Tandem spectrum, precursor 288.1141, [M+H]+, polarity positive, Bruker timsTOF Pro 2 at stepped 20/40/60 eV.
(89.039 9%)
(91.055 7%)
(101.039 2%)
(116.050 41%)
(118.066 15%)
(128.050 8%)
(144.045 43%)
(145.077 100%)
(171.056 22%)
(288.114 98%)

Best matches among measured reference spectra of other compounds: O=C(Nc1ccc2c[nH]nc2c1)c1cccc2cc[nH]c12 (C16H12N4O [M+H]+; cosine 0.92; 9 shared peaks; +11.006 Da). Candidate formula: C18H13N3O. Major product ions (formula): 145.077 C9H9N2+, 144.045 C9H6NO+, 116.050 C8H6N+. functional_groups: amide; benzene ring; pyridine; indole. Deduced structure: c1(NC(=O)c2cccc3cc[nH]c23)cnc2ccccc2c1.
